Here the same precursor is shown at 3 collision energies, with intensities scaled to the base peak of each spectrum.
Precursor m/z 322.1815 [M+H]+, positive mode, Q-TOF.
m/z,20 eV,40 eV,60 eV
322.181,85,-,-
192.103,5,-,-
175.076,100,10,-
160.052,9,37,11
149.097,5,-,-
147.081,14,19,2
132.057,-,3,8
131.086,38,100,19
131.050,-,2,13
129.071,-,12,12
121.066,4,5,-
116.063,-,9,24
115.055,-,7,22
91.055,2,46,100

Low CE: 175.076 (C11H11O2+) most intense. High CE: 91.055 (C7H7+) most intense.
Assign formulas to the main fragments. 175.076 C11H11O2+, 160.052 C10H8O2+, 147.081 C10H11O+, 131.086 C10H11+, 131.050 C9H7O+, 129.071 C10H9+, 116.063 C9H8+, 115.055 C9H7+. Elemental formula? C21H23NO2. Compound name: rac-(1R,2R)-N-[(2,3-dihydro-1H-inden-1-yl)methyl]-2-(2-methoxyphenyl)cyclopropane-1-carboxamide. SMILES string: COc1ccccc1C1CC1C(=O)NCC1CCc2ccccc21.
